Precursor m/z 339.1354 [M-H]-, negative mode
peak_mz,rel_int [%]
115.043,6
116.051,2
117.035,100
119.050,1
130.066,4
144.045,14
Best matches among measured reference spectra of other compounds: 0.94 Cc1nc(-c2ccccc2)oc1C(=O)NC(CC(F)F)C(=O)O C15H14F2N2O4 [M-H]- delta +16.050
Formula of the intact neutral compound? C19H20N2O4
Fragment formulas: 144.045 C9H6NO-, 130.066 C9H8N-, 117.035 C8H5O-, 115.043 C8H5N-
Assigned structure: Cc1nc(-c2ccccc2)oc1C(=O)N1CC2CCCC2C1C(=O)O
MS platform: Bruker timsTOF Pro 2
CE: 60 eV
Collision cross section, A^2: 185.2
